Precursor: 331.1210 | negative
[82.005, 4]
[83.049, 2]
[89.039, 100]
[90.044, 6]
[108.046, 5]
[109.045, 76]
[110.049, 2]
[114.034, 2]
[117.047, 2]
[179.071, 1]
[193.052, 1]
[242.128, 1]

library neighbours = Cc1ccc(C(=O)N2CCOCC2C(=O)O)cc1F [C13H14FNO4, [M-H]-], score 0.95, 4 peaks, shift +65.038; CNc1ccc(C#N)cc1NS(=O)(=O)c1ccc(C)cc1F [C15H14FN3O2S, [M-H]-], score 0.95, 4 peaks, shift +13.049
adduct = [M-H]-
neutral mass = 332.1285
formula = C16H17FN4O3
precursor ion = C16H16FN4O3-
fragments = 109.045 C7H6F-, 108.046 C6H6NO-, 89.039 C7H5-, 82.005 C2N3O-
groups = amide; benzene ring; pyrrolidine; aryl fluoride
smiles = Cc1c(F)cccc1C(=O)N1CC2COCC2(c2nnc(N)o2)C1
name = 5-[(3aS,6aS)-5-(3-fluoro-2-methylbenzoyl)-hexahydro-1H-furo[3,4-c]pyrrol-3a-yl]-1,3,4-oxadiazol-2-amine
instrument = Bruker timsTOF Pro 2
collision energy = 60 eV
ccs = 176.5
